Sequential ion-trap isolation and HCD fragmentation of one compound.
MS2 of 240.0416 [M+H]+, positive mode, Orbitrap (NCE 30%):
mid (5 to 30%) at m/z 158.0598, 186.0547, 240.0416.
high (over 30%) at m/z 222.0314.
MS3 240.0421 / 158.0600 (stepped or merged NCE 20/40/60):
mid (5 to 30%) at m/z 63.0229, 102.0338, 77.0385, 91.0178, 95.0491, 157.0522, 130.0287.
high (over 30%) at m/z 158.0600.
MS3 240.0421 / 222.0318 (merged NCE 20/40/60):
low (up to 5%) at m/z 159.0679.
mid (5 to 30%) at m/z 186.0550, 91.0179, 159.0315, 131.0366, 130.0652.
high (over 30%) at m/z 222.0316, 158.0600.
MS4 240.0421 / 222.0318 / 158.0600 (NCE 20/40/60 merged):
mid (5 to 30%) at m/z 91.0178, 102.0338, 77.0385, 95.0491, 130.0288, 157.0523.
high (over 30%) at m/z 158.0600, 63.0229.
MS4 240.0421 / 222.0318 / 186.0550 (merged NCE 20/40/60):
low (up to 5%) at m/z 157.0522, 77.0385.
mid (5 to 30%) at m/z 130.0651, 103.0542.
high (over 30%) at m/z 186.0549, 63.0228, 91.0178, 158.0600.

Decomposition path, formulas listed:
C11H11ClNO3+, minus CH3ClO2 gives C10H8NO+
C11H11ClNO3+, minus H2O gives C11H9ClNO2+, minus CHClO gives C10H8NO+
C11H11ClNO3+, minus H2O gives C11H9ClNO2+, minus ClH gives C11H8NO2+
{"formula": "C11H10ClNO3", "smiles": "O=C(O)c1ccc(Cl)c(N2CCCC2=O)c1"}
